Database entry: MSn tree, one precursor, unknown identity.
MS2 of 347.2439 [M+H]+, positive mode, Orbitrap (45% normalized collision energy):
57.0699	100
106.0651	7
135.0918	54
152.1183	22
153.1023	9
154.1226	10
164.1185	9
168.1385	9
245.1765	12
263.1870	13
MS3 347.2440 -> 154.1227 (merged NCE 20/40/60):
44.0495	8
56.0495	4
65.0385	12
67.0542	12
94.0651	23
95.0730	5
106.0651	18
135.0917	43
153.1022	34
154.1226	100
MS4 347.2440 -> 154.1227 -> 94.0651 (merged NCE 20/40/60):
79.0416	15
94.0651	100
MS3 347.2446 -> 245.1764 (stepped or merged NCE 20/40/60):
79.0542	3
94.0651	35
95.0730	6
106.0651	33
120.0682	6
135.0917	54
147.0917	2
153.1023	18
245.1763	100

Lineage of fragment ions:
C19H31N4O2+ -(C10H15N3O)-> C9H16NO+ -(C3H8O)-> C6H8N+
C19H31N4O2+ -(C5H10O2)-> C14H21N4+
formula: C19H30N4O2
smiles: CC(C)(C)C(=O)N1CCCC(C(=O)NCc2cccc(N(C)C)n2)C1
